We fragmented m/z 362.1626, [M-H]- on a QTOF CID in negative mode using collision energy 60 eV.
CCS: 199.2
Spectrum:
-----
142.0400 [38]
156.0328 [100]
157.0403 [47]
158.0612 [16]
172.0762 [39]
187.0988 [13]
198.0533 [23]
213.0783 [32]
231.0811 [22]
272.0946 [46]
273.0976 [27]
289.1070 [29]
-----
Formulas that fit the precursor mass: C20H21N5O2 (+1.0 ppm), C11H24F3N5O5 (-8.5 ppm), C17H31ClNO3P (-8.6 ppm); 56 CHNOPSFCl formulas within 10 ppm
Anyone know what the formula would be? C20H21N5O2
What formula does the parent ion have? C20H20N5O2-
Determine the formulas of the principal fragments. 272.0946 C16H10N5-, 157.0403 C9H5N2O-, 142.0400 C8H4N3-
Annotated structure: N(C(=O)c1ccc(CNC(C)=O)cc1)c1ccccc1-c1nc(CC)n[nH]1
